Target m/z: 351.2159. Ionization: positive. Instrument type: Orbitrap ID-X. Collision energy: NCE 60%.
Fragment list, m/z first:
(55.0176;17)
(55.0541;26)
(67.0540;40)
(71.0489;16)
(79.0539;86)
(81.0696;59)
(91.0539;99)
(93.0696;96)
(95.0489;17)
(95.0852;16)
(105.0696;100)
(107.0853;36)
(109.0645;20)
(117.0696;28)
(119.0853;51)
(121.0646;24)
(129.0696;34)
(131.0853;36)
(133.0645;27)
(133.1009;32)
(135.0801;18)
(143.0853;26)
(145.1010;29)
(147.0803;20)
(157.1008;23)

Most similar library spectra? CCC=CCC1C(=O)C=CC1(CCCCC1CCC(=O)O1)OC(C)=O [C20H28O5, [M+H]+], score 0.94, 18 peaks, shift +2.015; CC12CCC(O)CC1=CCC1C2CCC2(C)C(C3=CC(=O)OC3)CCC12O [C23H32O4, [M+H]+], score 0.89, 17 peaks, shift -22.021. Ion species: [M+H]+. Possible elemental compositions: C14H23FN10 (-1.4 ppm), C20H30O5 (-2.0 ppm), C11H24F2N10O (-4.7 ppm), C18H29F3O3 (+5.0 ppm); 12 CHNOPSFCl formulas within 5 ppm. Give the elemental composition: C20H30O5. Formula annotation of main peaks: 105.0696 C8H9+, 93.0696 C7H9+, 91.0539 C7H7+. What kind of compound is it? Fatty acids and conjugates. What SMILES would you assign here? CCC=CCC1=C(CCCCC(CCC(=O)O)OC(C)=O)CCC1=O.
